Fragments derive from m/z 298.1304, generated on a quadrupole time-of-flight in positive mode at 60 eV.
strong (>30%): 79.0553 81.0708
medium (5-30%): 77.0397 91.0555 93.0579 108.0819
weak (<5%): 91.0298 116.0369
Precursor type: [M+H]+
Which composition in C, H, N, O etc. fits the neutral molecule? C15H15N5O2
Identify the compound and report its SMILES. C1CCCCC1(C#N)c1nc(-c2ccc(C(N)=O)nc2)no1
